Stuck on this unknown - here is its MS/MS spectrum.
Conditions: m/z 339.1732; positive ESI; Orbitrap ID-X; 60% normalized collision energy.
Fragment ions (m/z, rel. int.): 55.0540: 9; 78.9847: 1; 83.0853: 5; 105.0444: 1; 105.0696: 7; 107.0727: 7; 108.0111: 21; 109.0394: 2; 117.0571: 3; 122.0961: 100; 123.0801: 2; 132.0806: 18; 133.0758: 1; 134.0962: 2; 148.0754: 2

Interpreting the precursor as [M+H]+ gives M = 339.1732 - 1.0073, i.e. 338.1659 Da.
Neutral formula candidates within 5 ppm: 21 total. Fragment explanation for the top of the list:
C17H26N2O3S -1.4 ppm, 100%
C15H20F2N6O -2.2 ppm, 99%
C10H23FN8O2S +3.1 ppm, 88%
m/z 78.9847 is explained by C17H26N2O3S as CH3O2S+; no subformula of C15H20F2N6O matches it.
Formula C17H26N2O3S matches the most product ion signal (-1.4 ppm, 6 rings plus double bonds).
Assigned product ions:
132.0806 C9H10N+, loss of C8H17NO3S
122.0961 C8H12N+, loss of C9H15NO3S
108.0111 C2H6NO2S+, loss of C15H21NO
105.0696 C8H9+, loss of C9H18N2O3S
55.0540 C4H7+, loss of C13H20N2O3S
Substructure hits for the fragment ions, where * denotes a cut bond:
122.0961 *Nc1cc(C)ccc1C
108.0111 *CN(*)S(C)(=O)=O
105.0696 *c1cc(C)ccc1C
The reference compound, Cc1ccc(C)c(NC(=O)CN(C2CCCCC2)S(C)(=O)=O)c1, has the formula C17H26N2O3S.
